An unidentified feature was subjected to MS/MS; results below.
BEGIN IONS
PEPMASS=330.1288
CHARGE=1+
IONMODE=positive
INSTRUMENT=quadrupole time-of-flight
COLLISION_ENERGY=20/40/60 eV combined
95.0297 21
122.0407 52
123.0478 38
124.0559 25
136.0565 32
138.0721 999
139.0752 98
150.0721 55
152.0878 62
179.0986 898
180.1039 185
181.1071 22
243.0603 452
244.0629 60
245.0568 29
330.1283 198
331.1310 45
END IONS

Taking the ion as [M+H]+, the neutral mass is 330.1288 - 1.0073 = 329.1215 Da.
Taking C14H20FN3O3S from the 53 candidates at 10 ppm (+1.8 ppm error, RDBE 6).
Identify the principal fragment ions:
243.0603 C10H12FN2O2S+, loss of morpholine (C4H9NO)
179.0986 C10H12FN2+, loss of C4H9NO3S
152.0878 C9H11FN+, loss of C5H10N2O3S
150.0721 C9H9FN+, loss of C5H12N2O3S
138.0721 C8H9FN+, loss of C6H12N2O3S
Here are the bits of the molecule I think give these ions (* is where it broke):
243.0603 *S(=O)(=O)N1CCN(c2ccc(F)cc2)CC1
179.0986 *N1CCN(c2ccc(F)cc2)CC1
Formula C14H20FN3O3S - structure O=S(=O)(N1CCOCC1)N1CCN(c2ccc(F)cc2)CC1.
